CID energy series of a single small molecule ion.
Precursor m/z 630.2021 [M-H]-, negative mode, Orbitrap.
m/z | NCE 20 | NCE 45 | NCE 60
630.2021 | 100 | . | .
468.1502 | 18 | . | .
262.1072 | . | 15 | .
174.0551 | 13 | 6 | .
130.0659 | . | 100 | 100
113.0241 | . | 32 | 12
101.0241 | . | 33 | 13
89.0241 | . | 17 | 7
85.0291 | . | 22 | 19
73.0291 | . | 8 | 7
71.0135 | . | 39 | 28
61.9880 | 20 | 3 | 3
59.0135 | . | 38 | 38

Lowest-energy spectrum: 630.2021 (C27H36NO16-) on top. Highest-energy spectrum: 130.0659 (C9H8N-) on top.
Q: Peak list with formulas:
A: 468.1502 C21H26NO11-; 262.1072 C14H16NO4-; 130.0659 C9H8N-; 113.0241 C5H5O3-; 101.0241 C4H5O3-; 89.0241 C3H5O3-; 85.0291 C4H5O2-; 71.0135 C3H3O2-
Q: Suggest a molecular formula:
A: C27H37NO16
Q: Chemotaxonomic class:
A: Organoheterocyclic compounds > Indoles and derivatives > Indolyl carboxylic acids and derivatives
Q: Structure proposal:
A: O=C(O)Cc1cn(C2OCC(OC3OC(CO)C(O)C(O)C3O)C(O)C2OC2OC(CO)C(O)C(O)C2O)c2ccccc12
